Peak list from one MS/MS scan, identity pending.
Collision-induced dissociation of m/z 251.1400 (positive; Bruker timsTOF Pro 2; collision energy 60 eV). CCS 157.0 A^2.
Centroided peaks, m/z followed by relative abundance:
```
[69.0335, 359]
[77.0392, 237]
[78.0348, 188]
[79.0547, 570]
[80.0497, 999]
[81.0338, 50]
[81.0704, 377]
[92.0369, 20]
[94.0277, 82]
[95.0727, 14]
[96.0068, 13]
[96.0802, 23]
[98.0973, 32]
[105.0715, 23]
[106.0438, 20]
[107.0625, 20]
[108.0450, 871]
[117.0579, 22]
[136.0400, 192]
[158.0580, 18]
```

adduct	[M+H]+
formula	C13H18N2O3
smiles	O=C(NC1CCCCC1O)c1ncoc1C1CC1
name	5-cyclopropyl-N-[(1S,2S)-2-hydroxycyclohexyl]-1,3-oxazole-4-carboxamide
